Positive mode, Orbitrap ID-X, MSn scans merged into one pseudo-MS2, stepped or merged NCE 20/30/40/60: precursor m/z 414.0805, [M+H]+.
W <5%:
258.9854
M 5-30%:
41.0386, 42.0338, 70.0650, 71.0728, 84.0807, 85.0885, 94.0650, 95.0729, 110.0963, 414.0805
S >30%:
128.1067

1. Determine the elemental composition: C18H21Cl2N3O2S
2. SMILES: CC1CN(CC(=O)Nc2ncc(Cc3ccc(Cl)cc3Cl)s2)CC(C)O1
